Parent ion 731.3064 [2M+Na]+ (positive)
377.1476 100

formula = C20H22N2O4
fragments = 377.1476 C20H22N2NaO4+
rdbe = 11
instrument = Bruker timsTOF Pro 2
collision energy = 20 eV
ccs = 272.4
